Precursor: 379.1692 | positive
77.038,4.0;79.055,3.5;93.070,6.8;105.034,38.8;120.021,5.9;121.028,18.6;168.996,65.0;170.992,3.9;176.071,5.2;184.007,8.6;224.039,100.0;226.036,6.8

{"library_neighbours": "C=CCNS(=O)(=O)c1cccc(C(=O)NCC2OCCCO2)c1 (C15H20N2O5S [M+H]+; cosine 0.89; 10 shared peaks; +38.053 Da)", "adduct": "[M+H]+", "formula": "C19H26N2O4S", "fragments": "224.039 C10H10NO3S+, 184.007 C7H6NO3S+, 168.996 C7H5O3S+, 121.028 C7H5O2+, 105.034 C7H5O+", "diagnostic_ions": "105.034 = benzoyl; 77.038 = phenyl", "rdbe": "8", "smiles": "C=CCNS(=O)(=O)c1cccc(C(=O)N2CCC(C3CCCO3)CC2)c1", "instrument": "Bruker timsTOF Pro 2", "collision_energy": "40 eV", "ccs": "195.1"}
